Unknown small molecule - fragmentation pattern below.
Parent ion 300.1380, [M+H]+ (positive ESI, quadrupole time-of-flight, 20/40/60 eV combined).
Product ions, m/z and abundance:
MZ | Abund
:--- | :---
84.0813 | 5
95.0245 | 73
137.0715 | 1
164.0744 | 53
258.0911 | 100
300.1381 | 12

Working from [M+H]+: M = 300.1380 - 1.0073 = 299.1307 Da.
Of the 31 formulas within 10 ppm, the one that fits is C13H21N3O3S (+1.2 ppm, RDBE 5).
Interpretation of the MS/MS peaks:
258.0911 C10H16N3O3S+, loss of propene (C3H6)
164.0744 C6H14NO2S+, loss of C7H8N2O
95.0245 C4H3N2O+, loss of C9H19NO2S
84.0813 C5H10N+, loss of C8H12N2O3S
Cleaved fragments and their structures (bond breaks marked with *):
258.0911 *n1nccc1C(=O)N1CCC(CS(C)(=O)=O)C1
164.0744 *N1CCC(CS(C)(=O)=O)C1
95.0245 *C(=O)c1ccnn1*
84.0813 *CC1CCN(*)C1
Everything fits CC(C)n1nccc1C(=O)N1CCC(CS(C)(=O)=O)C1, a C13H21N3O3S molecule.
Stereo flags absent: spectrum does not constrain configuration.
